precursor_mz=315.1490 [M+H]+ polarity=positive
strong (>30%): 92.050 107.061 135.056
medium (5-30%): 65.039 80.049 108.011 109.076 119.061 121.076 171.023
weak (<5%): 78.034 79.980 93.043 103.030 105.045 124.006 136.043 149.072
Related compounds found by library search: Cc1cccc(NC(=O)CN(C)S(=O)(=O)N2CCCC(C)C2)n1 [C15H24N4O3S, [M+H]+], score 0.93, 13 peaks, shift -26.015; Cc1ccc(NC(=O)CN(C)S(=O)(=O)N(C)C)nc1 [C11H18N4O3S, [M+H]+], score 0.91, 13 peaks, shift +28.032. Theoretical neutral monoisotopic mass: 314.1413. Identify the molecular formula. C13H22N4O3S. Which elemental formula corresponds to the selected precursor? C13H23N4O3S+. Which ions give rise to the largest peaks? 135.056 C7H7N2O+; 107.061 C6H7N2+; 92.050 C6H6N+. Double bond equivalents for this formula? 5. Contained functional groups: amide, sulfonamide, pyridine. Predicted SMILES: N(C(=O)CN(C)S(=O)(=O)N(CC)CC)c1ccc(C)cn1. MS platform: Bruker timsTOF Pro 2. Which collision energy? 60 eV. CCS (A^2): 171.0.
